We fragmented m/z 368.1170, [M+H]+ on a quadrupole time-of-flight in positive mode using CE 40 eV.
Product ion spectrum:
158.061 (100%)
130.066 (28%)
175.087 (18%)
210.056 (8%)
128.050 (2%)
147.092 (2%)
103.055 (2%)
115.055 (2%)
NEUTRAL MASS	367.1088
PRECURSOR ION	C20H19ClN3O2+
FRAGMENTS	175.087 C10H11N2O+; 158.061 C10H8NO+; 130.066 C9H8N+
FORMULA	C20H18ClN3O2
RDBE	13
GROUPS	lactam; tertiary amine; benzene ring; pyridine; piperazine; aryl chloride
SMILES	N1(Cc2cc3ccccc3[nH]c2=O)CCNC(=O)C1c1ccccc1Cl
